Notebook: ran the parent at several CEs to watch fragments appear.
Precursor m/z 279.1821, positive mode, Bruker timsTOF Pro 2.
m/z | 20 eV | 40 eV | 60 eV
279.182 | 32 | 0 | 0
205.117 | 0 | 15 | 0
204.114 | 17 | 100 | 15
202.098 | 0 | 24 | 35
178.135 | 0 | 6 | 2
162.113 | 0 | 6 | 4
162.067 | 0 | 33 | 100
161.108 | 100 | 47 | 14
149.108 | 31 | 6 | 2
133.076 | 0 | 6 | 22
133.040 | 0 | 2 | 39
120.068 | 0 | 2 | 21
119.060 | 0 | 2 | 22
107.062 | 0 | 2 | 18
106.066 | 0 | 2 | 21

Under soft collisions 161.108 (C10H13N2+) leads; under hard collisions 162.067 (C8H8N3O+) leads.
{"adduct": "[M+H]+", "fragments": "204.114 C11H14N3O+, 202.098 C11H12N3O+, 162.067 C8H8N3O+, 161.108 C10H13N2+, 149.108 C9H13N2+, 133.076 C8H9N2+, 133.040 C7H5N2O+, 120.068 C7H8N2+", "formula": "C14H22N4O2", "smiles": "CC(O)CNC(=O)NCc1ccc(N2CCCC2)nc1"}
